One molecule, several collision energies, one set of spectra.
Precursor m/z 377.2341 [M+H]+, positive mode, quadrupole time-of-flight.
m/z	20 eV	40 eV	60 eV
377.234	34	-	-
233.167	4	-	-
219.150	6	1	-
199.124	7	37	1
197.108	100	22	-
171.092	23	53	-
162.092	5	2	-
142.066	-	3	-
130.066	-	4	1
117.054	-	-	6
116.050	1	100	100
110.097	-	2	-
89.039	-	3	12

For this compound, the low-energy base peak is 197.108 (C13H13N2+) and the high-energy base peak is 116.050 (C8H6N+).
FRAGMENTS	199.124 C13H15N2+; 197.108 C13H13N2+; 171.092 C11H11N2+; 116.050 C8H6N+; 89.039 C7H5+
FORMULA	C23H28N4O
SMILES	c1(C#N)ccc(CN2CCC(NC3CCCOC3c3ccncc3)CC2)cc1
